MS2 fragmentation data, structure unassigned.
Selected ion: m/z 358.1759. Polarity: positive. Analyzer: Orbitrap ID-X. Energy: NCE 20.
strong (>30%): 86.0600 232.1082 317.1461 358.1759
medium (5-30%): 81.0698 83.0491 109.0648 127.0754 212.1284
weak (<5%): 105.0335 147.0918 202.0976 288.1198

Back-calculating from [M+H]+, 358.1759 - 1.0073 yields a neutral mass of 357.1686 Da.
We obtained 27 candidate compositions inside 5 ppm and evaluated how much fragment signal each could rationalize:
C19H23N3O4 -0.7 ppm, 79%
C10H25FN7O4P -1.0 ppm, 78%
C13H24N7O3P +2.2 ppm, 79%
C12H23N9O2S -2.6 ppm, 79%
C12H20FN9O3 +3.7 ppm, 79%
Tied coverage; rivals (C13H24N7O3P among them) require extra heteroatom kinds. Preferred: C19H23N3O4, -0.7 ppm, RDBE 10.
Explained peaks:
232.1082 C12H14N3O2+, loss of C7H10O2
212.1284 C11H18NO3+, loss of C8H6N2O
127.0754 C7H11O2+, loss of C12H13N3O2
109.0648 C7H9O+, loss of C12H15N3O3
86.0600 C4H8NO+, loss of C15H16N2O3
83.0491 C5H7O+, loss of C14H17N3O3
81.0698 C6H9+, loss of C13H15N3O4
The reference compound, C1OCCC1CCC(=O)N1CCOCC1c1noc(-c2ccccc2)n1, has the formula C19H23N3O4.
